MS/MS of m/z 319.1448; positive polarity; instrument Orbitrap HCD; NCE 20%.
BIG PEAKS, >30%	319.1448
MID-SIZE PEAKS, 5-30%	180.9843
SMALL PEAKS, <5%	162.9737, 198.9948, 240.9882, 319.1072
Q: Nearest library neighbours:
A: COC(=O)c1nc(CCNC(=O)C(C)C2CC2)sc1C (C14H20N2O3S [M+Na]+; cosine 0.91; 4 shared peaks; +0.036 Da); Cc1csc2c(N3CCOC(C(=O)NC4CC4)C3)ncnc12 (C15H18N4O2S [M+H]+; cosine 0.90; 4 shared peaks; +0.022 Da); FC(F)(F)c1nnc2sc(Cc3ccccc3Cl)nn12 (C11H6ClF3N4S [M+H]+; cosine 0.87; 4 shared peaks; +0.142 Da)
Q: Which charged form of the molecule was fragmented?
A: [M+H]+
Q: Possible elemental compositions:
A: C14H23ClF4O (+0.5 ppm), C20H18N2O2 (+2.2 ppm), C12H22F4N2OS (-4.3 ppm); 25 CHNOPSFCl formulas within 5 ppm
Q: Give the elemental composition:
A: C20H18N2O2
